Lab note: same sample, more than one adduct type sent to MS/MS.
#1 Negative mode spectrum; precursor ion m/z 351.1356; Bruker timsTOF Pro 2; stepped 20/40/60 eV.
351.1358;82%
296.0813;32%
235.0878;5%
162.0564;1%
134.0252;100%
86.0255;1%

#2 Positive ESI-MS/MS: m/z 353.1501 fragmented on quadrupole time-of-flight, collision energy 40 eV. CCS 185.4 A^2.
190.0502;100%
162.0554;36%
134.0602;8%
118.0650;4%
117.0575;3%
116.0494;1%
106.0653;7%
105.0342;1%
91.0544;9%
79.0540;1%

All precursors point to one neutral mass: 352.1429 from 351.1356 as [M-H]-, 352.1428 from 353.1501 as [M+H]+.
Formula	C20H20N2O4
Fragments	from the [M-H]- precursor, 296.0813 C16H12N2O4-; 235.0878 C15H11N2O-; 134.0252 C7H4NO2-
Smiles	O=C(Nc1ccccc1OCC1CC1)c1cccc(N2CCOC2=O)c1
